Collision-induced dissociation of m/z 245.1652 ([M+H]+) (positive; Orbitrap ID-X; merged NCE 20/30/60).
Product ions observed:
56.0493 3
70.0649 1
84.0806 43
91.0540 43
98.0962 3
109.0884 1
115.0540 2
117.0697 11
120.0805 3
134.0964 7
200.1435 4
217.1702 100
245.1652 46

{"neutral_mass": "244.1576", "precursor_ion": "C15H21N2O+", "fragments": "217.1702 C14H21N2+, 134.0964 C9H12N+, 117.0697 C9H9+, 91.0540 C7H7+, 84.0806 C5H10N+", "neutral_losses": "CO (carbon monoxide) to 217.1702", "formula": "C15H20N2O", "rdbe": "7", "class": "Carboxylic acids and derivatives / Amino acids, peptides, and analogues", "smiles": "O=C1NC(Cc2ccccc2)CN2CCCCC12", "name": "Verruculotoxin"}
